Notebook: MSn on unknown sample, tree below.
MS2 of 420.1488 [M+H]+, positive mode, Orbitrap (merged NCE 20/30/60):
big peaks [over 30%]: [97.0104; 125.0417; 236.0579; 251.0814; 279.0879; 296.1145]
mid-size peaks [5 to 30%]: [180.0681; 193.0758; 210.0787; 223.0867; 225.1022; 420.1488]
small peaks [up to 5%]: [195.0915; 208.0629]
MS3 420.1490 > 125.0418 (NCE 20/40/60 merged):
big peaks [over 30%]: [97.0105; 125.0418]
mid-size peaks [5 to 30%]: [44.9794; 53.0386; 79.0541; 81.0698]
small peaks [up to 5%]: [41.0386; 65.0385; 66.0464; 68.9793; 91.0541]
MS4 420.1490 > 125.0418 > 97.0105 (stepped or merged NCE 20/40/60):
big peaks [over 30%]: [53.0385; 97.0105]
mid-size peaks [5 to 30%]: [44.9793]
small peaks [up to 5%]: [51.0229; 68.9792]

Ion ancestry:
C22H22N5O2S+ -(C15H13N5O2)-> C7H9S+ -(C2H4)-> C5H5S+
Question: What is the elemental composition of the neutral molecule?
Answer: C22H21N5O2S
Question: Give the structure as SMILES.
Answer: CCC(NC(=O)c1nnn(-c2ccccc2OC)c1-c1ccccn1)c1cccs1
